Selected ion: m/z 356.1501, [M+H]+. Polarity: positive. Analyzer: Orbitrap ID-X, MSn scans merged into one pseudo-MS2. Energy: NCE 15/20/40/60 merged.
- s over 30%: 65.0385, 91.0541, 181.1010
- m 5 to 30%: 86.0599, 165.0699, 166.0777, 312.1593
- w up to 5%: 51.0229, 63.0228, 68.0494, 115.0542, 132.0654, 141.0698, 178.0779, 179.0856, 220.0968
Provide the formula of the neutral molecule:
C20H21NO5
Please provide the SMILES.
O=C(OCc1ccccc1)C1CC(O)CN1C(=O)OCc1ccccc1
